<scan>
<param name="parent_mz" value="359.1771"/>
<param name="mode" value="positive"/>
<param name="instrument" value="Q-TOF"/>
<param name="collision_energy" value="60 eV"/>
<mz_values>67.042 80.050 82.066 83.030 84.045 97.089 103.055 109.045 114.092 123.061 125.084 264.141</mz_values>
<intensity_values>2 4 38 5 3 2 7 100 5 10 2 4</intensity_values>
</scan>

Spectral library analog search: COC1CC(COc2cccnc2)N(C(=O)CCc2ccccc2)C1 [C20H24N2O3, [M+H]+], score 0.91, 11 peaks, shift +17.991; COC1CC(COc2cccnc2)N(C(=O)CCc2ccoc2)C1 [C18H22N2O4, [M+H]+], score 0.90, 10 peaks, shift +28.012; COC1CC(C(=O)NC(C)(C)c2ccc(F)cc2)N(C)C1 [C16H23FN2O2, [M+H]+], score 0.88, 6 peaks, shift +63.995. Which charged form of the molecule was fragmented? [M+H]+. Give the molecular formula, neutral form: C20H23FN2O3. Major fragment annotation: 123.061 C8H8F+, 109.045 C7H6F+, 82.066 C5H8N+. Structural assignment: COC1CC(COc2cccnc2)N(C(=O)CCc2ccc(F)cc2)C1. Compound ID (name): 3-(4-fluorophenyl)-1-[(2S,4R)-4-methoxy-2-[(pyridin-3-yloxy)methyl]pyrrolidin-1-yl]propan-1-one.
